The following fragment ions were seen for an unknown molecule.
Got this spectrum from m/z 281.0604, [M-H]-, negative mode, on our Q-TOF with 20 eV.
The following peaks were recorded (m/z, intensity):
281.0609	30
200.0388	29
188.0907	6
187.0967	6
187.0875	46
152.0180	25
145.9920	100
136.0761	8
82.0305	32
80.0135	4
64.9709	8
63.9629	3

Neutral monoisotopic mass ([M-H]-): 281.0604 + 1.0073 = 282.0677 Da
A 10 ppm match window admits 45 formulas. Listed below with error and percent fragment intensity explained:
C12H14N2O4S +0.9 ppm, 96%
C11H12FN4O2P -1.8 ppm, 91%
C12H12ClFN4O -2.4 ppm, 93%
C9H15FN2O5S -3.2 ppm, 96%
C10H17ClFN2O2P -8.3 ppm, 93%
Rather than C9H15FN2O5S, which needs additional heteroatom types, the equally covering C12H14N2O4S is selected (+0.9 ppm, RDBE 7).
Observed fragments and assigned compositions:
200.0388 C8H10NO3S-, loss of C4H3NO
152.0180 C7H6NOS-, loss of C5H7NO3
145.9920 C4H4NO3S-, loss of C8H9NO
136.0761 C8H10NO-, loss of C4H3NO3S
82.0305 C4H4NO-, loss of C8H9NO3S
80.0135 C4H2NO-, loss of C8H11NO3S
64.9709 HO2S-, loss of C12H12N2O2
63.9629 O2S-, loss of C12H13N2O2
Rough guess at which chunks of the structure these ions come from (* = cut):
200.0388 *S(=O)(=O)NC(CO)c1ccccc1
145.9920 *S(=O)(=O)Cc1ccon1
136.0761 *NC(CO)c1ccccc1
82.0305 *Cc1ccon1
Identification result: N-(2-hydroxy-1-phenylethyl)-1-(1,2-oxazol-3-yl)methanesulfonamide (C12H14N2O4S) with SMILES O=S(=O)(Cc1ccon1)NC(CO)c1ccccc1.
